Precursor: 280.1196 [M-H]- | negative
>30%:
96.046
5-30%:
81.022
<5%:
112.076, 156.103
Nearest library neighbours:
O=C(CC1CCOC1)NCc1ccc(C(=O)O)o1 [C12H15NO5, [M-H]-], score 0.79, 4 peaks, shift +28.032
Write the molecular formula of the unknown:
C14H19NO5
Rings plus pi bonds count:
6
Substructures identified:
carboxylic acid, amide, furan
Tentative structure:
CC1CCC(CCC(=O)NCc2ccc(C(=O)O)o2)O1
Instrument:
Bruker timsTOF Pro 2
CE:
40 eV
CCS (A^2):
165.8
